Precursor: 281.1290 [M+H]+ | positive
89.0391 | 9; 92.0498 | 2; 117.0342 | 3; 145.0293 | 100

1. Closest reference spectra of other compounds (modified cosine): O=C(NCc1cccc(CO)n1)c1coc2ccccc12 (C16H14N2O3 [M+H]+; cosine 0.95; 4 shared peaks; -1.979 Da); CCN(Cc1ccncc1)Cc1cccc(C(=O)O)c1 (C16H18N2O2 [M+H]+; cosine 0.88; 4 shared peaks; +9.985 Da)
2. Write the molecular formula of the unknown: C17H16N2O2
3. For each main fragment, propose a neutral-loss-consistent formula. 145.0293 C9H5O2+; 117.0342 C8H5O+; 89.0391 C7H5+
4. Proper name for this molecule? N-ethyl-N-[(pyridin-2-yl)methyl]-1-benzofuran-3-carboxamide
5. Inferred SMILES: CCN(Cc1ccccn1)C(=O)c1coc2ccccc12
6. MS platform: Bruker timsTOF Pro 2
7. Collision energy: 40 eV
8. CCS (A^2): 164.9
